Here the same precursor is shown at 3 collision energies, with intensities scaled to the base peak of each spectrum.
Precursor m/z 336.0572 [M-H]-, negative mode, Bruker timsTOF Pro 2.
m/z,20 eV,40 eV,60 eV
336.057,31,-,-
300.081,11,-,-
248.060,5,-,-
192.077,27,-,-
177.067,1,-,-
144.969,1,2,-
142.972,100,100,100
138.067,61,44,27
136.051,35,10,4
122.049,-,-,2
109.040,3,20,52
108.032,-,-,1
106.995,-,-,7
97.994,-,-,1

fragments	300.081 C15H14N3O2S-; 192.077 C9H10N3O2-; 142.972 C6H4ClS-; 138.067 C6H8N3O-; 136.051 C6H6N3O-; 109.040 C5H5N2O-
formula	C15H16ClN3O2S
smiles	Clc1ccccc1SC(C)C(=O)NCc1nc(C)cc(=O)[nH]1
